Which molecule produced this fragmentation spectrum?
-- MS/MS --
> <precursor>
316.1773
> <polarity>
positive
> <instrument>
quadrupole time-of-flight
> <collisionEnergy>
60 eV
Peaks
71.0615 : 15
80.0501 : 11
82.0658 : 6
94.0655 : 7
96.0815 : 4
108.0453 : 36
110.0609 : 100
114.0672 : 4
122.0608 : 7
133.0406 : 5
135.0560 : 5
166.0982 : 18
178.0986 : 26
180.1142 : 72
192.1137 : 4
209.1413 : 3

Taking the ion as [M+H]+, the neutral mass is 316.1773 - 1.0073 = 315.1700 Da.
Neutral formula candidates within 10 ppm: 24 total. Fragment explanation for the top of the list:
C16H21N5O2 +1.6 ppm, 100%
C13H22FN5O3 -2.0 ppm, 100%
C14H26N3O3P -3.7 ppm, 100%
C15H26ClN3O2 -4.2 ppm, 97%
C13H25N5O2S -9.1 ppm, 99%
Equal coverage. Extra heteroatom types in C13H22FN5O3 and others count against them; C16H21N5O2 stands (+1.6 ppm, RDBE 9).
Peak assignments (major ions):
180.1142 C9H14N3O+, loss of C7H8N2O
178.0986 C9H12N3O+, loss of C7H10N2O
166.0982 C8H12N3O+, loss of C8H10N2O
110.0609 C6H8NO+, loss of C10H14N4O
108.0453 C6H6NO+, loss of C10H16N4O
Assigned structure Cc1cc[nH]c1C(=O)N1CCC(c2cc(O)nc(N(C)C)n2)C1; molecular formula C16H21N5O2.
